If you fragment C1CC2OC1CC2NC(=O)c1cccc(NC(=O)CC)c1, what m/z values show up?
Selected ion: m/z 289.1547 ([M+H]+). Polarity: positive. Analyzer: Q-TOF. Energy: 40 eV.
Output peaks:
over 30%	176.0711, 148.0760
5 to 30%	120.0809, 94.0656, 92.0497, 79.0549, 77.0390
up to 5%	133.0525, 130.0654, 121.0288, 120.0447, 106.0652, 103.0548, 93.0341
